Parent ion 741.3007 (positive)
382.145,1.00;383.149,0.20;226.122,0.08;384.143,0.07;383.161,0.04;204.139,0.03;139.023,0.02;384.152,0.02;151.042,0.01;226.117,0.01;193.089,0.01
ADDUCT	[2M+Na]+
FORMULA	C20H25NO3S
FRAGMENTS	382.145 C20H25NNaO3S+; 204.139 C13H18NO+
SMILES	CCc1cccc(CC)c1NC(=O)CCS(=O)(=O)c1ccc(C)cc1
INSTRUMENT	Bruker timsTOF Pro 2
COLLISION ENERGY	60 eV
CCS	270.3
